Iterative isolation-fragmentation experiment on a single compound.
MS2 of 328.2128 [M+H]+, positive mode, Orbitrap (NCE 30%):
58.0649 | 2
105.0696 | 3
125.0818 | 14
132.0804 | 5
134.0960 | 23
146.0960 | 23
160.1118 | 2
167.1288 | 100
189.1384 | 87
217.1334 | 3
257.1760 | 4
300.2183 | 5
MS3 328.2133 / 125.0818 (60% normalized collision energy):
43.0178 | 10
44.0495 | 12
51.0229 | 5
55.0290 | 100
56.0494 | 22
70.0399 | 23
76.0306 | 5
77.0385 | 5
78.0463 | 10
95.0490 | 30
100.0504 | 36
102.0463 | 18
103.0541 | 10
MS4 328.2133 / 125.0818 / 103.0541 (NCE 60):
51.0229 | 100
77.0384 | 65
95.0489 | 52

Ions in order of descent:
C18H26N5O+, minus C13H17NO gives C5H9N4+
Write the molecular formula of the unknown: C18H25N5O
Enter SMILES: CC(C)n1ncnc1CN1CCCNC(=O)C1Cc1ccccc1
